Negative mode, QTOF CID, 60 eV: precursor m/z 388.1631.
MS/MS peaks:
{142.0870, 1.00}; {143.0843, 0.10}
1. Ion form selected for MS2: [M+HCOO]-
2. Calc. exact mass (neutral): 343.1644
3. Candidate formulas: C17H21N5O3 (+1.3 ppm), C15H18FN9 (-5.9 ppm), C12H19F2N9O (-9.2 ppm), C14H22F5N3O (-9.9 ppm); 43 CHNOPSFCl formulas within 10 ppm
4. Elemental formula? C17H21N5O3
5. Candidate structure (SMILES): O=C(Nc1ncn(Cc2ccccc2)n1)NC1CCC(C(=O)O)CC1
6. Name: 4-{[(1-benzyl-1H-1,2,4-triazol-3-yl)carbamoyl]amino}cyclohexane-1-carboxylic acid
